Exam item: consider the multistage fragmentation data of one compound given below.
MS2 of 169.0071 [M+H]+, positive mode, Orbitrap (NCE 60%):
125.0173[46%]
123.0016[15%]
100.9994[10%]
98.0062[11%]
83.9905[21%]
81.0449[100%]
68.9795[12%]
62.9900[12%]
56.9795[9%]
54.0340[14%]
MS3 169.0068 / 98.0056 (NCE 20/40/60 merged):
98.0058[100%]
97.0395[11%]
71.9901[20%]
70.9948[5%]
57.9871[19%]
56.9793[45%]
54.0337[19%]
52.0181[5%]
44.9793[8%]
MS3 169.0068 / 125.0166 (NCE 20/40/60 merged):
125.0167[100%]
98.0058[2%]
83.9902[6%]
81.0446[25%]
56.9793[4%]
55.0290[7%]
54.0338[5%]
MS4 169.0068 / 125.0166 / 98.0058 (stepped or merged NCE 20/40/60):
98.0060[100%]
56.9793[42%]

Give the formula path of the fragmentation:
C6H5N2O2S+, minus CO2 gives C5H5N2S+, minus CHN gives C4H4NS+
formula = C6H4N2O2S
smiles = O=C(O)c1csc2nccn12
